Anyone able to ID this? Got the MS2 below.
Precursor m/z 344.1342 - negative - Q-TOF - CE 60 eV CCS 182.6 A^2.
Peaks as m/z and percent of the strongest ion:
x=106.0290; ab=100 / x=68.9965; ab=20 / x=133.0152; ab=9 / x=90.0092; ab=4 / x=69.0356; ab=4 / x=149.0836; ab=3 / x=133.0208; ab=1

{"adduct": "[M-H]-", "formula": "C14H18F3N5O2", "smiles": "CC(C)n1cc(C#N)c(NC(=O)N2CCC(O)(C(F)(F)F)CC2)n1"}
